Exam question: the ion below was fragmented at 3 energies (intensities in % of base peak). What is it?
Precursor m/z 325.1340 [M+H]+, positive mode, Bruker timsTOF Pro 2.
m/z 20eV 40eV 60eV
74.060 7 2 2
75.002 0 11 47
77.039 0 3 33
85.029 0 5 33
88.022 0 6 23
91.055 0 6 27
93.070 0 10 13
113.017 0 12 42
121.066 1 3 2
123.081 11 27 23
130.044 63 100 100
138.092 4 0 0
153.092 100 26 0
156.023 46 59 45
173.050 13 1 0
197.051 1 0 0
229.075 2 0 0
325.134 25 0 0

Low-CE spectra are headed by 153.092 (C9H13O2+); high-CE spectra are headed by 130.044 (C4H8N3S+).
{"formula": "C14H20N4O3S", "smiles": "CCc1ccc(C(COC)NC(=O)Nc2nnc(CC)s2)o1"}
